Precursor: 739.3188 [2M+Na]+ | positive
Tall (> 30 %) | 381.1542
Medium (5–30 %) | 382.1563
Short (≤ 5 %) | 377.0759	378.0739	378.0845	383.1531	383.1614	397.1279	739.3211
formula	C18H22N4O4
instrument	Bruker timsTOF Pro 2
collision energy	20/40/60 eV combined
ccs	255.2
